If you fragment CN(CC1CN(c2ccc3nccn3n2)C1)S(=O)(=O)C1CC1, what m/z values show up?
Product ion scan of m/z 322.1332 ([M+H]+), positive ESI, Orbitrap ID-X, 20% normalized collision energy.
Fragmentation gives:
above 30% of base peak: m/z 322.132 [C14H20N5O2S+]
5-30%: m/z 173.082 [C9H9N4+] / 266.069
below 5%: m/z 147.066 [C7H7N4+]
